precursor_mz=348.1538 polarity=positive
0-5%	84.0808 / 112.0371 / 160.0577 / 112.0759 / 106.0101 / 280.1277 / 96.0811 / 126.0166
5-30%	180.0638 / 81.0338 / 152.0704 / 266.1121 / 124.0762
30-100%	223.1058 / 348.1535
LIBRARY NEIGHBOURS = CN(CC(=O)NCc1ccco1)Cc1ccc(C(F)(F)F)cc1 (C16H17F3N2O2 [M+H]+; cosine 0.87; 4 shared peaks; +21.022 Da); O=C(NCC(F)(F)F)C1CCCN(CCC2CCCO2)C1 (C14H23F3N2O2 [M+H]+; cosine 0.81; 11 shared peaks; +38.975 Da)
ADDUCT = [M+H]+
FORMULA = C15H20F3N3O3
FRAGMENTS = 266.1121 C10H15F3N3O2+; 223.1058 C9H14F3N2O+; 180.0638 C7H9F3NO+; 152.0704 C8H10NO2+; 81.0338 C5H5O+
DIAGNOSTIC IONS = 84.0808 = tetrahydropyridinium (piperidine type)
SMILES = O=C(CN1CCCC(C(=O)NCC(F)(F)F)C1)NCc1ccco1
INSTRUMENT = Bruker timsTOF Pro 2
COLLISION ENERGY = stepped 20/40/60 eV
CCS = 183.0
